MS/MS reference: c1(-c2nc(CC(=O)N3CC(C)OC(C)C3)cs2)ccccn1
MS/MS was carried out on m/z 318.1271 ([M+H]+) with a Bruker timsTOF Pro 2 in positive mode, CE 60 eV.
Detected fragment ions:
- 70.995 31
- 78.034 8 <C5H4N+>
- 98.096 15 <C6H12N+>
- 105.045 100
- 131.061 8
- 175.033 81 <C9H7N2S+>
- 203.028 8 <C10H7N2OS+>
